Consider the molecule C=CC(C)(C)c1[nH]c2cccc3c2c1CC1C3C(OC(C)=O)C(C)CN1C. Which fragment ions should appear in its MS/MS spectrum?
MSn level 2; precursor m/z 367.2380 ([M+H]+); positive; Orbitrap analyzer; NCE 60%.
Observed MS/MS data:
44.0495 100
167.0733 20
192.0812 30
194.0969 22
206.0970 42
207.1049 26
237.1394 24
246.1284 30
